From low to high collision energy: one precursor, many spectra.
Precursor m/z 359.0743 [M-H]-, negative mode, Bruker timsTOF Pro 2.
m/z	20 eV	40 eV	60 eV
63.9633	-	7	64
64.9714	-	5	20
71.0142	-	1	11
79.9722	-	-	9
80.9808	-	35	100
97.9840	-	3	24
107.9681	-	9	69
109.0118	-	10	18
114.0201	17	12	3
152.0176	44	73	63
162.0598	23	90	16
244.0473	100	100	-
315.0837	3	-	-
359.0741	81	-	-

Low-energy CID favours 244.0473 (C10H14NO2S2-), whereas high-energy CID favours 80.9808 (C4HS-).
Question: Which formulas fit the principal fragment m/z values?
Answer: 244.0473 C10H14NO2S2-, 162.0598 C6H12NO2S-, 152.0176 C7H6NOS-, 114.0201 C4H4NO3-, 107.9681 C5OS-, 80.9808 C4HS-, 71.0142 C3H3O2-, 64.9714 HO2S-
Question: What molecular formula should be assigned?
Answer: C14H20N2O5S2
Question: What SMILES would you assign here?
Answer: CC1CCN(S(=O)(=O)c2ccc(C(=O)NC(C)C(=O)O)s2)CC1
